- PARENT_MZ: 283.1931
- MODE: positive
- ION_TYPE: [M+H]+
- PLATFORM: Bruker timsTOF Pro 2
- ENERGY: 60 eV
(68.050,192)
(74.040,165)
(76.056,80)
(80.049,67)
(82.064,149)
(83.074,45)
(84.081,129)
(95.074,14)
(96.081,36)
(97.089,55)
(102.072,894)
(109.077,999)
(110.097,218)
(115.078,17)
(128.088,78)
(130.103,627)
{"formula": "C14H23FN4O", "smiles": "Cc1n[nH]c(C)c1CC(=O)NC1CCCN(CCF)C1"}
